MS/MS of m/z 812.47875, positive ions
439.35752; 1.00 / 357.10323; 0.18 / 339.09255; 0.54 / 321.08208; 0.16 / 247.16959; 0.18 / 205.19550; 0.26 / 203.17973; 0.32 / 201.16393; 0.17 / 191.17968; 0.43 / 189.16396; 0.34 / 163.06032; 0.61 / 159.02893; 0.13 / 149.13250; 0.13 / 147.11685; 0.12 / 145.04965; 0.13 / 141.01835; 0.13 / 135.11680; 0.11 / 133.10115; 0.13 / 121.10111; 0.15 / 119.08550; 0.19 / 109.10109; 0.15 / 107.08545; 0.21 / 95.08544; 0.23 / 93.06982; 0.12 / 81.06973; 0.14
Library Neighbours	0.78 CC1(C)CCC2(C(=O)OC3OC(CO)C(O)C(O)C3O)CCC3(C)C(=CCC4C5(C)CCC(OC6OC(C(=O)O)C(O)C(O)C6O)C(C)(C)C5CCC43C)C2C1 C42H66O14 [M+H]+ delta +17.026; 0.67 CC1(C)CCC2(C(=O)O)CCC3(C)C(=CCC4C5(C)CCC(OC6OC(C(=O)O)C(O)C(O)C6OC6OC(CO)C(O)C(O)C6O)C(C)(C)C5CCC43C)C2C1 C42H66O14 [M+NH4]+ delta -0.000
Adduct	[M+NH4]+
Formula	C42H66O14
Fragments	439.35752 C30H47O2+; 339.09255 C12H19O11+; 205.19550 C15H25+; 203.17973 C15H23+; 191.17968 C14H23+; 189.16396 C14H21+; 163.06032 C6H11O5+; 95.08544 C7H11+
Name	Calenduloside G
Smiles	C12(C)CCC3(C(=O)O)CCC(C)(C)CC3C1=CCC1C3(C)CCC(OC4OC(C(=O)O)C(O)C(OC5OC(CO)C(O)C(O)C5O)C4O)C(C)(C)C3CCC12C
Reported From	Aralia elata, Aralia armata
Instrument	Orbitrap ID-X, MSn scans merged into one pseudo-MS2
Collision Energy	NCE 15/20/40/60 merged
